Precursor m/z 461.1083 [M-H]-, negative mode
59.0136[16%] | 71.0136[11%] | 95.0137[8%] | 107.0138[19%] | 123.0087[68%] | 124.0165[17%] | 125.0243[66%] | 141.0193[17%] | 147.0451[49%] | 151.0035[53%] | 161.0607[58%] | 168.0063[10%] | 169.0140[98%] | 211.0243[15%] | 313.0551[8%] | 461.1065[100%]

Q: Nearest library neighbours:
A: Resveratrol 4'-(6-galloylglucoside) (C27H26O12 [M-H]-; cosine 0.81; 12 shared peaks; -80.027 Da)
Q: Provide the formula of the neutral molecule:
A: C22H22O11
Q: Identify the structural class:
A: Tannins
Q: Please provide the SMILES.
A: O=C(C=Cc1ccccc1)OCC1OC(OC(=O)c2cc(O)c(O)c(O)c2)C(O)C(O)C1O
Q: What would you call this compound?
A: 1-O-Galloyl-6-O-cinnamoylglucose
Q: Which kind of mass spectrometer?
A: Orbitrap ID-X
Q: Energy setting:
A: merged NCE 20/30/45/60
